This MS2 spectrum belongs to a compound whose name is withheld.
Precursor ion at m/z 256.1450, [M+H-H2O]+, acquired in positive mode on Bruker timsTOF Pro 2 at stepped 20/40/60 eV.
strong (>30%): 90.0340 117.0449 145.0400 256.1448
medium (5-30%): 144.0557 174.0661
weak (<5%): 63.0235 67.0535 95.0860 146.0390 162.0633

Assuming [M+H-H2O]+, subtracting the adduct gives 256.1450 + 17.0033 = 273.1483 Da for the neutral.
Searched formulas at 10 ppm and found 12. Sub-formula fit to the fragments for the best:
C7H21ClFN7O +1.0 ppm, 45%
C15H19N3O2 +2.1 ppm, 97%
C12H20FN3O3 -2.1 ppm, 14%
C8H16FN9O +7.7 ppm, 47%
Best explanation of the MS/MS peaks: C15H19N3O2 (+2.1 ppm, RDBE 8).
Fragment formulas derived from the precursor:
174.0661 C9H8N3O+, loss of C6H10
145.0400 C8H5N2O+, loss of C7H13N
144.0557 C8H6N3+, loss of C7H12O
117.0449 C7H5N2+, loss of C8H13NO
The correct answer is N-(2-cyclobutyl-3-hydroxypropyl)pyrrolo[1,2-c]pyrimidine-3-carboxamide, C15H19N3O2, SMILES O=C(NCC(CO)C1CCC1)c1cc2cccn2cn1.
